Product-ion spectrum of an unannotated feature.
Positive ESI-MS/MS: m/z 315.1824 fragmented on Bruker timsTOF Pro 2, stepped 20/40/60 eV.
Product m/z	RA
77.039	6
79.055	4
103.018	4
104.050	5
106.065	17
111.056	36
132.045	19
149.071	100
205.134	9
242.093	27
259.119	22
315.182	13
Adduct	[M+H]+
Neutral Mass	314.1743
Precursor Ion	C17H23N4O2+
Fragments	259.119 C13H15N4O2+, 242.093 C13H12N3O2+, 149.071 C8H9N2O+, 132.045 C8H6NO+, 111.056 C5H7N2O+
Neutral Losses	C4H8 (butene) to 259.119
Diagnostic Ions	77.039 = phenyl
Formula	C17H22N4O2
Rdbe	9
Groups	amide; aniline nitrogen; benzene ring
Smiles	CC(C)(C)NC(=O)c1ccc(NCc2nnc(C3CC3)o2)cc1
